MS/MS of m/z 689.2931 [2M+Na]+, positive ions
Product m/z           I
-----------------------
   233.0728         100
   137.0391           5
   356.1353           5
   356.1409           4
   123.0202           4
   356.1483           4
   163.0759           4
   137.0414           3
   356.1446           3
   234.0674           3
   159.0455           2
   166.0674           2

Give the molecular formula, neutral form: C17H23N3O2S. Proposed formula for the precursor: C34H46N6NaO4S2+. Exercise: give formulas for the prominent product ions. 233.0728 C10H14N2NaOS+. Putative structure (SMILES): CC(C)(C)c1cc(NC(=O)CN2CCCC2c2cccs2)on1. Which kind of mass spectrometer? Bruker timsTOF Pro 2. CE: 60 eV. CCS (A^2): 269.7.
